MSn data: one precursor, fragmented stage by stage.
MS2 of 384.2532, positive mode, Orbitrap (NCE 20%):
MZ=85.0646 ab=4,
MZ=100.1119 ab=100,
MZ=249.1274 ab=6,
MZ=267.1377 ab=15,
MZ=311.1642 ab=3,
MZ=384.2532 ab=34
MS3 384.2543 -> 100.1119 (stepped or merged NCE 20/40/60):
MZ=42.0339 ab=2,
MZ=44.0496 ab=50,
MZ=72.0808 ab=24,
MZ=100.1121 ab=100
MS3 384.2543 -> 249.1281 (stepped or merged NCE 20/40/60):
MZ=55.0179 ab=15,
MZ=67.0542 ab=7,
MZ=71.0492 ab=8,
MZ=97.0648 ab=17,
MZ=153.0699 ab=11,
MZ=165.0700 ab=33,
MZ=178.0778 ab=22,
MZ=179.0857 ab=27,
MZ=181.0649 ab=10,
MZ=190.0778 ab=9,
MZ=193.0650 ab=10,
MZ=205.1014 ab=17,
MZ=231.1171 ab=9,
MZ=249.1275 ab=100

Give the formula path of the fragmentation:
C24H34NO3+ -(C18H20O3)-> C6H14N+
C24H34NO3+ -(C6H17NO2)-> C18H17O+
{"adduct": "[M+H]+", "formula": "C24H33NO3", "class": "Benzenoids > Naphthalenes", "smiles": "CCN(CC)CCOC(=O)C(Cc1cccc2ccccc12)CC1CCCO1", "name": "nafronyl"}
